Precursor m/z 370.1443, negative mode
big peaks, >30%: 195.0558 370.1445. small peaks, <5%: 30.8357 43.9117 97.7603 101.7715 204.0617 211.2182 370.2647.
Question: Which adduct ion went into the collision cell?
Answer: [M-H]-
Question: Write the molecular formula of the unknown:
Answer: C19H22ClN5O
Question: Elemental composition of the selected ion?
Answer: C19H21ClN5O-
Question: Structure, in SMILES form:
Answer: CCc1nnc2ccc(NCC3(c4cccc(Cl)c4)CCOCC3)nn12
Question: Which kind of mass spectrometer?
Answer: Bruker timsTOF Pro 2
Question: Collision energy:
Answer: 20 eV
Question: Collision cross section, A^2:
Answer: 196.5
